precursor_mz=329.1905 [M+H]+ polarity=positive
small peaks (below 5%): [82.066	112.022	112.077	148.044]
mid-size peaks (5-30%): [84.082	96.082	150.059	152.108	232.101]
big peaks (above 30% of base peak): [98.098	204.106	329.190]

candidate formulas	C13H29FN2O4S (+0.1 ppm), C16H28N2O3S (+3.5 ppm), C18H26F2O3 (-5.4 ppm), C11H29ClN6OS (+6.1 ppm), C15H27F3O4 (-8.9 ppm); 33 CHNOPSFCl formulas within 10 ppm
formula	C16H28N2O3S
precursor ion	C16H29N2O3S+
fragments	232.101 C10H18NO3S+; 204.106 C9H18NO2S+; 150.059 C5H12NO2S+; 98.098 C6H12N+; 84.082 C5H10N+
smiles	C1CC(C(=O)N2CCC(=C)CC2)CCN1S(=O)(=O)CCCC
instrument	Bruker timsTOF Pro 2
collision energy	stepped 20/40/60 eV
ccs	178.5
